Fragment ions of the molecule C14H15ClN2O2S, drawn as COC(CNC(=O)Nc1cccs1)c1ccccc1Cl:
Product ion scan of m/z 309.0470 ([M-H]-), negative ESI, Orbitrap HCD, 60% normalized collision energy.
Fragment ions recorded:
above 30% of base peak: 152.026,98.006,41.998
5-30%: 116.050
